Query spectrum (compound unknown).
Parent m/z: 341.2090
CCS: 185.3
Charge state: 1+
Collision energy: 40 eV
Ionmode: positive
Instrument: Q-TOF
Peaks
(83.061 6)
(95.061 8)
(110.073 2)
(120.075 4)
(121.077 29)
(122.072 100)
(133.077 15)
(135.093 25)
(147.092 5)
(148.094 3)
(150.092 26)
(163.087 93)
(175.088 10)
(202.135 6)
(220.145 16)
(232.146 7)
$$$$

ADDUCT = [M+H]+
FORMULA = C18H24N6O
SMILES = C1CC1N1C(=O)CCC(CNc2cc(C)ncn2)C1c1nccn1C
